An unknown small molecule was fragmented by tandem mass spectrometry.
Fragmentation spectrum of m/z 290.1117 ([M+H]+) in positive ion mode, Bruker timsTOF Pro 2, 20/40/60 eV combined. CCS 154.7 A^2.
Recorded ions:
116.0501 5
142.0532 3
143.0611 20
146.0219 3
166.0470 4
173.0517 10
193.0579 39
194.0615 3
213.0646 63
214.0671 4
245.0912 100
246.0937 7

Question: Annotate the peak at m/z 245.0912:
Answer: C11H12F3N2O+
Question: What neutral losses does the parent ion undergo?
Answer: CH3NO (formamide (or NH3 + CO)) to 245.0912
Question: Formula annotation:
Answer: C12H14F3N3O2
Question: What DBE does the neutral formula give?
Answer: 6
Question: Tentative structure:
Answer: COC1CC(C(N)=O)N(c2cccc(C(F)(F)F)n2)C1
